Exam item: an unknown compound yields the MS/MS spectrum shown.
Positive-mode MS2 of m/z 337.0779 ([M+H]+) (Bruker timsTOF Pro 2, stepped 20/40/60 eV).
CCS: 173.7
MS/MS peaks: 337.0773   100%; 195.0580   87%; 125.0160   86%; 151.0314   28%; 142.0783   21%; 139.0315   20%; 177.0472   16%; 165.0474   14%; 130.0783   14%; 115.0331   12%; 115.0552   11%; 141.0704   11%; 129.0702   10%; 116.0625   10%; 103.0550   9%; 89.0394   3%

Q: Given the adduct [M+H]+, what is the neutral mass? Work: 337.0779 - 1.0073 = 336.0706 Da.
Of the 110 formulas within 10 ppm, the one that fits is C16H17ClN2O2S (+2.1 ppm, RDBE 9).
The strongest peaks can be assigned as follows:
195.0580 C9H11N2OS+, loss of C7H7ClO
177.0472 C11H10Cl+, loss of C5H8N2O2S
165.0474 C8H9N2S+, loss of C8H9ClO2
151.0314 C9H8Cl+, loss of C7H10N2O2S
142.0783 C11H10+, loss of C5H8ClN2O2S
139.0315 C8H8Cl+, loss of C8H10N2O2S
130.0783 C10H10+, loss of C6H8ClN2O2S
125.0160 C7H6Cl+, loss of C9H12N2O2S; chlorobenzyl
115.0331 C4H7N2S+, loss of C12H11ClO2
Pieces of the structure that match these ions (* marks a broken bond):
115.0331 *Nc1ncc(C)s1
The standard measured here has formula C16H17ClN2O2S and structure Cc1cnc(NC(=O)C2(c3ccccc3Cl)CCOCC2)s1.
